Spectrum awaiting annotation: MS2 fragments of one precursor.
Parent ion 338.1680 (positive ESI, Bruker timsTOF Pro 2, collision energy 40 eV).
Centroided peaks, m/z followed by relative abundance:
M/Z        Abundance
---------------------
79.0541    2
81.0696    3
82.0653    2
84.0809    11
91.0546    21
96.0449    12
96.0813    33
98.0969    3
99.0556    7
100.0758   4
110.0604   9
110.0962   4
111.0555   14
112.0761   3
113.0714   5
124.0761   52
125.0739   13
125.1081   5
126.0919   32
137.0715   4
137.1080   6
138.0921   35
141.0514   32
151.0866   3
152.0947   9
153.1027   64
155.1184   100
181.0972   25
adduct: [M+H]+
formula: C17H21F2N3O2
groups: lactam; urea; benzene ring; piperidine
smiles: C(F)(F)C(NC(=O)N1CCCC2C(=O)N(C)CC21)c1ccccc1
